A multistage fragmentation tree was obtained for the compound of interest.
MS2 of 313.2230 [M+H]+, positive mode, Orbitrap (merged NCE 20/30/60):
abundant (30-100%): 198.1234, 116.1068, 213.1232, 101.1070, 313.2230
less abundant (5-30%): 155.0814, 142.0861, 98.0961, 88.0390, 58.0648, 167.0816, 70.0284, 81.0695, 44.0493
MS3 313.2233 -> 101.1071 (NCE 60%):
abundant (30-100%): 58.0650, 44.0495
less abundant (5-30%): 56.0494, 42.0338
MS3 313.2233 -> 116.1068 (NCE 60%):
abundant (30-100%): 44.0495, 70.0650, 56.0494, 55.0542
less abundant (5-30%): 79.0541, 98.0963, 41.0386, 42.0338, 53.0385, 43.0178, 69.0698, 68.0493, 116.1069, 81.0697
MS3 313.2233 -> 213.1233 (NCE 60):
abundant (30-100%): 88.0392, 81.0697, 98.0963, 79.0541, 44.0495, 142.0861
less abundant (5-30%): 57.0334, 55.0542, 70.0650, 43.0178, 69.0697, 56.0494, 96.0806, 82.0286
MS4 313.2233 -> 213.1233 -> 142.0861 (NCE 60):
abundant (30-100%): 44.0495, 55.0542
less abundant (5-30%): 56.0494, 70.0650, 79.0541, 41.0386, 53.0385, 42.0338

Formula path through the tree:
C15H29N4O3+ -(C10H16N2O3)-> C5H13N2+
C15H29N4O3+ -(C9H15N3O2)-> C6H14NO+
C15H29N4O3+ -(C5H12N2)-> C10H17N2O3+ -(C3H5NO)-> C7H12NO2+
Give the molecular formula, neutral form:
C15H28N4O3
Inferred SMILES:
CN1CCN(C(=O)CCNC(=O)N2CCCC(CO)C2)CC1
